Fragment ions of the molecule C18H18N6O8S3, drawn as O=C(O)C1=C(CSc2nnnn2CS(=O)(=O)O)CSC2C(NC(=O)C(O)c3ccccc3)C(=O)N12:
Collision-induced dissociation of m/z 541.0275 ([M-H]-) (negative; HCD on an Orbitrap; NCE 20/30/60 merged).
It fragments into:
strong (>30%): 72.9861 79.9568 80.9646 194.9644 262.0065
medium (5-30%): 73.9701 102.9966 132.9708 134.9864 135.9816 193.9564 541.0276
